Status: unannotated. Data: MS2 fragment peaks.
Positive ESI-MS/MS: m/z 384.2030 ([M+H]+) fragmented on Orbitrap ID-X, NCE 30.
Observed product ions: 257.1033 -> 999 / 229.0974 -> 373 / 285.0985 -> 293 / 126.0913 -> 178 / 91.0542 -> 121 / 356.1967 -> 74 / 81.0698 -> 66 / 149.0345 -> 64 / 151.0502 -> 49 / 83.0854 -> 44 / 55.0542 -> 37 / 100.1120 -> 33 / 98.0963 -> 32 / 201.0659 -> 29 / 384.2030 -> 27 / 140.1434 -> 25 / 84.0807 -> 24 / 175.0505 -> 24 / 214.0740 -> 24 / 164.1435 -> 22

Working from [M+H]+: M = 384.2030 - 1.0073 = 383.1957 Da.
Of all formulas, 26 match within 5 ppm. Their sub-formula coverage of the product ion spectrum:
C20H25N5O3 0.0 ppm, 100%
C11H27FN9O3P -0.3 ppm, 95%
C12H27ClFN9O2 -0.8 ppm, 89%
C15H26ClN9O +2.2 ppm, 84%
In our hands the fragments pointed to C20H25N5O3: 0.0 ppm, RDBE 11.
Identify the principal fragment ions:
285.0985 C14H13N4O3+, loss of C6H13N
257.1033 C13H13N4O2+, loss of C7H13NO
126.0913 C7H12NO+, loss of C13H14N4O2
100.1120 C6H14N+, loss of C14H12N4O3
98.0963 C6H12N+, loss of C14H14N4O3
83.0854 C6H11+, loss of C14H15N5O3
81.0698 C6H9+, loss of C14H17N5O3
55.0542 C4H7+, loss of C16H19N5O3
Spectrum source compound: CC1CCCN(C(=O)C(Cc2cn(-c3cncc(C(=O)O)c3)nn2)C2CC2)C1, C20H25N5O3.
